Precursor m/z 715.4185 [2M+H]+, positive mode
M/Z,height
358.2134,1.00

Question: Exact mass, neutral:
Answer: 357.2052
Question: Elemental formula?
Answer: C20H27N3O3
Question: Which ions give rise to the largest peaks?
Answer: 358.2134 C20H28N3O3+
Question: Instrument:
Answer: Bruker timsTOF Pro 2
Question: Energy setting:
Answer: 20 eV
Question: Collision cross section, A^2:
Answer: 266.4
